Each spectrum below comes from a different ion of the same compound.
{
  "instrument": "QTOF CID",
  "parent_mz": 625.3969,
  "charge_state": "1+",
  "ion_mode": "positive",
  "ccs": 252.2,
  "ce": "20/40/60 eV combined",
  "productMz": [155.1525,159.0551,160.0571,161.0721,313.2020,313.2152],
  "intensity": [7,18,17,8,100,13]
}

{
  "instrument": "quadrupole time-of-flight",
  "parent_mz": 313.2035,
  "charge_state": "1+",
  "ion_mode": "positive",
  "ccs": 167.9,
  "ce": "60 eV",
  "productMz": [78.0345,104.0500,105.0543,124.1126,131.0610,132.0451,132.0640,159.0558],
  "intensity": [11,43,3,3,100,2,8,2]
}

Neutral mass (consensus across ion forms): 312.1948 from 625.3969 as [2M+H]+; 312.1962 from 313.2035 as [M+H]+
- What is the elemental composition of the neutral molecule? C18H24N4O
- Annotated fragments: from the [2M+H]+ precursor, 313.2020 C18H25N4O+, 161.0721 C9H9N2O+, 159.0551 C9H7N2O+, 155.1525 C9H19N2+
- What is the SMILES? O=C(Cc1cnn2ccccc12)N1CCCC(C2CCCN2)C1
